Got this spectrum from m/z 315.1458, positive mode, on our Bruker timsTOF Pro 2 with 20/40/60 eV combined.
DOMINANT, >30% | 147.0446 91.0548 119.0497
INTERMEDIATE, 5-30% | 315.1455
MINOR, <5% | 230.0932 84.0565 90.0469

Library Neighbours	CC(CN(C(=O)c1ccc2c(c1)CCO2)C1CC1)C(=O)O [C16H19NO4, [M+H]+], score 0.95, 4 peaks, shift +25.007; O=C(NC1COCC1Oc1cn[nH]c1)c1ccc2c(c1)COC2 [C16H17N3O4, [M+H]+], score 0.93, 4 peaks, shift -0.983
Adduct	[M+H]+
Candidate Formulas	C9H18N10OS (-0.2 ppm), C16H18N4O3 (+2.0 ppm), C14H23N2O4P (-3.2 ppm), C16H18F4N2 (-6.6 ppm), C16H21ClF2N2 (+7.6 ppm); 41 CHNOPSFCl formulas within 10 ppm
Formula	C16H18N4O3
Fragments	147.0446 C9H7O2+; 119.0497 C8H7O+; 91.0548 C7H7+
Smiles	Cn1ncnc1C1COCCN1C(=O)c1ccc2c(c1)COC2
